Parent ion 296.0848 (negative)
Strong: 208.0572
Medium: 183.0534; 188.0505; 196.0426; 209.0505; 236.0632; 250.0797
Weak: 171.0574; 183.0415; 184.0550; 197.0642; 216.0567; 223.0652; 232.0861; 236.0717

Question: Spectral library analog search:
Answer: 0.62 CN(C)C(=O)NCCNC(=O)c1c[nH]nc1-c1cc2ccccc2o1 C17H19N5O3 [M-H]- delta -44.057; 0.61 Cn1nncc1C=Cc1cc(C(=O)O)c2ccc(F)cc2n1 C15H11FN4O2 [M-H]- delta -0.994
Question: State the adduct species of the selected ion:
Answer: [M-H]-
Question: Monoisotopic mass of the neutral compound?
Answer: 297.0914
Question: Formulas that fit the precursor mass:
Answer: C16H12FN3O2 (+2.4 ppm), C12H21Cl2NO3 (+7.5 ppm), C12H18ClF2NO3 (-7.6 ppm); 36 CHNOPSFCl formulas within 10 ppm
Question: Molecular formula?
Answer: C16H12FN3O2
Question: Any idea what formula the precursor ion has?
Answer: C16H11FN3O2-
Question: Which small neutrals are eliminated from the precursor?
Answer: CH2O2 (formic acid (or H2O + CO)) to 250.0797
Question: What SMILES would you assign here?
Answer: C(=O)(O)c1cc(C=Cc2ccnn2C)nc2cc(F)ccc12
Question: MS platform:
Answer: Bruker timsTOF Pro 2
Question: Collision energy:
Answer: 60 eV
Question: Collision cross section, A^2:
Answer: 175.0
